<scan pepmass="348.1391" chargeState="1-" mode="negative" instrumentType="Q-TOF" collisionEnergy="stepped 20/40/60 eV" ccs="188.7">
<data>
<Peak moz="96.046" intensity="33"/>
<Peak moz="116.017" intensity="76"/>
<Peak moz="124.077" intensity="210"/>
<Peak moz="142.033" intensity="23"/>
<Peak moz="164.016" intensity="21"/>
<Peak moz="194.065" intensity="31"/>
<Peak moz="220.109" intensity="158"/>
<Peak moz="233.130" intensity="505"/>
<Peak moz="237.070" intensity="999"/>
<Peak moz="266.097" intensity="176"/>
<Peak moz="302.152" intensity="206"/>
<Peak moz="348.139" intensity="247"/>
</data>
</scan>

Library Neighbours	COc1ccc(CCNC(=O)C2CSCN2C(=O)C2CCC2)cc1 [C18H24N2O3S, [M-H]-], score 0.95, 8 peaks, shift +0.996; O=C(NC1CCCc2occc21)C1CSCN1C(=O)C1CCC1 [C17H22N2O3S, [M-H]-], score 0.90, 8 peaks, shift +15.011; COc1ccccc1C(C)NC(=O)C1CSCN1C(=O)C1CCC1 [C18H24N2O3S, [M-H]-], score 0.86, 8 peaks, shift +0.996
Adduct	[M-H]-
Neutral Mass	349.1460
Formula	C17H23N3O3S
Smiles	COc1nc(C)ccc1CNC(=O)C1CSCN1C(=O)C1CCC1
